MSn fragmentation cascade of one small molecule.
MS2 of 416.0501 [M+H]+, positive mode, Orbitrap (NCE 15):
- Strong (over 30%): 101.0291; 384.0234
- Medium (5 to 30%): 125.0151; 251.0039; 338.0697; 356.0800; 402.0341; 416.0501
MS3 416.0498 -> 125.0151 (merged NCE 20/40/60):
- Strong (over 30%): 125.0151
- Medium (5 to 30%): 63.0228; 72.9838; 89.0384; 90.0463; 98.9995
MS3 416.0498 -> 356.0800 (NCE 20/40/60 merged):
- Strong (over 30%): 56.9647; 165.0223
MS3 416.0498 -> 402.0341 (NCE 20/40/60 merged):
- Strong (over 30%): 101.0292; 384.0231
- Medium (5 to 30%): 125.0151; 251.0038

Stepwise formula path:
C16H19ClN3O4S2+ -(C9H13N3O4S2)-> C7H6Cl+
C16H19ClN3O4S2+ -(CH2)-> C15H17ClN3O4S2+
Q: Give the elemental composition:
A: C16H18ClN3O4S2
Q: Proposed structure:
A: C1CSCCN1S(=O)(=O)c1nn(Cc2ccc(Cl)cc2)cc1C(=O)OC
